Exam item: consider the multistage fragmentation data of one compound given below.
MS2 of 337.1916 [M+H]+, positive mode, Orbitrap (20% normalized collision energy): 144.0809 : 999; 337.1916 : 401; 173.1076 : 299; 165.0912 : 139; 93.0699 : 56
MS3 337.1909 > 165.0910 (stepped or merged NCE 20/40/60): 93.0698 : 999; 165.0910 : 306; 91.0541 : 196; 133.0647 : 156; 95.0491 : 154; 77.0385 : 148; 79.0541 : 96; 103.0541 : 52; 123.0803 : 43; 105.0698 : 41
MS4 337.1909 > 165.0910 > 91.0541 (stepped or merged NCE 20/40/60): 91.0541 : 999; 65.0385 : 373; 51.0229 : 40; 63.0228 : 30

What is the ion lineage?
C21H25N2O2+ -(C11H12N2)-> C10H13O2+ -(C3H6O2)-> C7H7+
Formula	C21H24N2O2
Name	Catharanthine
Smiles	c1cccc2[nH]c3c(c12)CCN1CC2C=C(CC)C1C3(C(=O)OC)C2
Main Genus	Catharanthus
